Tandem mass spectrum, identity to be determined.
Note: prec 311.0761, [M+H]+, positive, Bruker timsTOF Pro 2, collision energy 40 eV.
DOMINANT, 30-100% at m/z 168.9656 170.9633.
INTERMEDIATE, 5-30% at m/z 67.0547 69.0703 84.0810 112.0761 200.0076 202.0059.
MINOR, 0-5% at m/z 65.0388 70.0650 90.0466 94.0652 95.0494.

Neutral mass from [M+H]+: 311.0761 - 1.0073 = 310.0688 Da.
The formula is C14H19BrN2O (+2.4 ppm, RDBE 6).
My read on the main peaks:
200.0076 C8H11BrN+, loss of C6H9NO
168.9656 C7H6Br+, loss of C7H14N2O
112.0761 C6H10NO+, loss of C8H10BrN
95.0494 C6H7O+, loss of C8H13BrN2
94.0652 C6H8N+, loss of C8H12BrNO
84.0810 C5H10N+, loss of C9H10BrNO
69.0703 C5H9+, loss of C9H11BrN2O
67.0547 C5H7+, loss of C9H13BrN2O
Fragment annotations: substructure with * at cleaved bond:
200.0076 *N(C)Cc1ccccc1Br
168.9656 *Cc1ccccc1Br
112.0761 *C(=O)C1CCCC1N
95.0494 *C(=O)C1CCCC1*
Solution: 2-amino-N-[(2-bromophenyl)methyl]-N-methylcyclopentane-1-carboxamide (C14H19BrN2O), SMILES NC1CCCC1C(=O)N(C)Cc1ccccc1Br.
